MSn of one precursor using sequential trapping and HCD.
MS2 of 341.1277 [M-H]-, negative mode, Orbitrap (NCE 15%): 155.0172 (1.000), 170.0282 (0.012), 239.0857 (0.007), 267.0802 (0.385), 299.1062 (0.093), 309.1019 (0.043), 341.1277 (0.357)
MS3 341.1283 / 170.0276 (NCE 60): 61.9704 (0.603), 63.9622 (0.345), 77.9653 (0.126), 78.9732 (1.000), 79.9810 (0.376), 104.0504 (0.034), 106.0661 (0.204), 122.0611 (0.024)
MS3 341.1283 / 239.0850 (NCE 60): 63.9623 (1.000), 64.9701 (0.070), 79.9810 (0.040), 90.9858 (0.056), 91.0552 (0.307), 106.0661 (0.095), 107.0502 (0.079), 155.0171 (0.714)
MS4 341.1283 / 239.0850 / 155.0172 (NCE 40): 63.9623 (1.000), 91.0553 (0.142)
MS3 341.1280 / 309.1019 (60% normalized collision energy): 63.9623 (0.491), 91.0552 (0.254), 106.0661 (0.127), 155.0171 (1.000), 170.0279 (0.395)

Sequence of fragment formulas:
C14H21N4O4S-, minus C7H13N3O2 gives C7H8NO2S-
C14H21N4O4S-, minus CH4O gives C13H17N4O3S-
Formula: C14H22N4O4S
Smiles: COC(=O)C(CCCN=C(N)N)NS(=O)(=O)c1ccc(C)cc1
Name: Tame
